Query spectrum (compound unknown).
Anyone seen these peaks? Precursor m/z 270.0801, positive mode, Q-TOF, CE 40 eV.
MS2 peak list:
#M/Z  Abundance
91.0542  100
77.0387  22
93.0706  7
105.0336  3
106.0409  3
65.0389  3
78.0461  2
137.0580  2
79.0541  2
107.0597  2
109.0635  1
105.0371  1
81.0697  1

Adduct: [M+H-H2O]+
Formula: C12H17NO5S
Smiles: COc1ccc(C)cc1S(=O)(=O)NCCCC(=O)O
